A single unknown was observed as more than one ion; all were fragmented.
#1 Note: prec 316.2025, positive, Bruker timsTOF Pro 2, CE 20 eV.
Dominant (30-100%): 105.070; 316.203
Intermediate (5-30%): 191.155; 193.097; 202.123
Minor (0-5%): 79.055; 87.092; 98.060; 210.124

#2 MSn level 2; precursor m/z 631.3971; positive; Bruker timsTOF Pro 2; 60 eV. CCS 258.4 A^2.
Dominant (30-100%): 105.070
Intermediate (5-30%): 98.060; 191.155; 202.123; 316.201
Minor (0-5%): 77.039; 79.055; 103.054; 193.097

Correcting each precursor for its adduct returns 315.1952 from 316.2025 as [M+H]+; 315.1949 from 631.3971 as [2M+H]+.
Formula	C18H25N3O2
Fragments	from the [2M+H]+ precursor, 316.201 C18H26N3O2+, 202.123 C13H16NO+, 191.155 C12H19N2+, 105.070 C8H9+, 98.060 C5H8NO+
Smiles	c1c(C)cccc1CN1CCN(C(=O)C2CCCC(=O)N2)CC1
